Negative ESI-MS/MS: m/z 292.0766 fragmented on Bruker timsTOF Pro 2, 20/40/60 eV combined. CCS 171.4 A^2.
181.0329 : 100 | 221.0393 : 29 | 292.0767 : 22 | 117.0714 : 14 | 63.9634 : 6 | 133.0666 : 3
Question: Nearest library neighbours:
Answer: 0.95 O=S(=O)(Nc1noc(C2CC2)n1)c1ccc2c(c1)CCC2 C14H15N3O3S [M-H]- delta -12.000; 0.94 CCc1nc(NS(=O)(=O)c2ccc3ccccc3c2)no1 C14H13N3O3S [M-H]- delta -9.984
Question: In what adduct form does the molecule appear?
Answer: [M-H]-
Question: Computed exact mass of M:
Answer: 293.0834
Question: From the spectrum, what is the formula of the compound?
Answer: C13H15N3O3S
Question: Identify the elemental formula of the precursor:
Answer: C13H14N3O3S-
Question: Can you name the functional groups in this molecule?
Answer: sulfonamide, benzene ring
Question: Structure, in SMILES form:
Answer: c12cc(S(=O)(=O)Nc3noc(CC)n3)ccc1CCC2
Question: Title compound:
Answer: N-(5-ethyl-1,2,4-oxadiazol-3-yl)-2,3-dihydro-1H-indene-5-sulfonamide
